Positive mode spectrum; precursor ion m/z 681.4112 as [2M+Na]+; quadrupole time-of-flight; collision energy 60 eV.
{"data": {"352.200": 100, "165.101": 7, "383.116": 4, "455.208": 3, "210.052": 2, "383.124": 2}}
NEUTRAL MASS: 329.2103
FORMULA: C19H27N3O2
RDBE: 8
SMILES: CC(=O)N1CCCN(C(=O)NC(c2ccccc2)C2CCC2)CC1
